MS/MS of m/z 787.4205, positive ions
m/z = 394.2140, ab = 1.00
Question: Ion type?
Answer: [2M+H]+
Question: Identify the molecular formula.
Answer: C23H27N3O3
Question: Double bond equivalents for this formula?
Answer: 12
Question: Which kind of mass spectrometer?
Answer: Bruker timsTOF Pro 2
Question: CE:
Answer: 20 eV
Question: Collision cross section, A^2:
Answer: 283.7
